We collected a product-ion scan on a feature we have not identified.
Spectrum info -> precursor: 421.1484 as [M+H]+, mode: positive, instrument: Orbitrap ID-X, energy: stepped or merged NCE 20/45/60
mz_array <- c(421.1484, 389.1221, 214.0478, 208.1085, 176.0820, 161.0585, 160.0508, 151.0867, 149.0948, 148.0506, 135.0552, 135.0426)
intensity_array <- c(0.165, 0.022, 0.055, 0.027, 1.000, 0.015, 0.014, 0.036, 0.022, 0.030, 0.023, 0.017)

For [M+H]+ the neutral molecule weighs 421.1484 - 1.0073 = 420.1411.
Taking C20H19F3N4O3 from the 100 candidates at 5 ppm (+0.5 ppm error, RDBE 12).
Product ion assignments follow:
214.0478 C10H7F3NO+, loss of C10H13N3O2
176.0820 C9H10N3O+, loss of C11H10F3NO2
151.0867 C8H11N2O+, loss of C12H9F3N2O2
148.0506 C7H6N3O+, loss of C13H14F3NO2
The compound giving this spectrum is DGAT1-IN-3, C20H19F3N4O3, SMILES COCCN(C)c1ccc(NC(=O)c2nc(-c3ccccc3)oc2C(F)(F)F)cn1.
